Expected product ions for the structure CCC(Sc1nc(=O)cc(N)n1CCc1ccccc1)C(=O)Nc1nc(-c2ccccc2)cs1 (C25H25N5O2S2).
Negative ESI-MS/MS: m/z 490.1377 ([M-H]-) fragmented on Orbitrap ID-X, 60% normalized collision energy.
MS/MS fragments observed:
41.9980 6 CNO-
57.9751 22
65.9979 38
71.9907 8
73.0110 4
101.0060 12 C4H5OS-
110.0353 4 C4H4N3O-
142.0071 5
143.0277 9
143.0609 7
160.0217 13
175.0326 100
191.9937 60
200.0278 21
277.0462 10 C13H13N2OS2-
284.0607 8
